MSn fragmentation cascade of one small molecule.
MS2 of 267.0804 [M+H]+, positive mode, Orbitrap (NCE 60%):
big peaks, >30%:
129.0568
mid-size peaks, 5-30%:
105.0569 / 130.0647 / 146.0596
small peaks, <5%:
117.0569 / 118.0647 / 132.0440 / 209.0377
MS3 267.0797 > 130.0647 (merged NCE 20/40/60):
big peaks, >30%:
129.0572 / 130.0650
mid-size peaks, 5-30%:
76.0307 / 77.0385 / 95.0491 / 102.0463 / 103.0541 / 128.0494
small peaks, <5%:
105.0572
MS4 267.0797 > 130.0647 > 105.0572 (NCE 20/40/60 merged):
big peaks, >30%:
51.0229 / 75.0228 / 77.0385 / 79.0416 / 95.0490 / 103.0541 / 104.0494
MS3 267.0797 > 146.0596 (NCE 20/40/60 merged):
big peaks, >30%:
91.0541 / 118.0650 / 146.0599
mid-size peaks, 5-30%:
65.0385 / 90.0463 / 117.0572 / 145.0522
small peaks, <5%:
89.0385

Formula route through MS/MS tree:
C12H15N2O3S+ -(C3H7NO3S)-> C9H8N+ -(C2H)-> C7H7N+
Question: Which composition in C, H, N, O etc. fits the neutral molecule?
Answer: C12H14N2O3S
Question: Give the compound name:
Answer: N-(2-methoxyethyl)isoquinoline-5-sulfonamide
Question: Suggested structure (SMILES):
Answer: COCCNS(=O)(=O)c1cccc2cnccc12
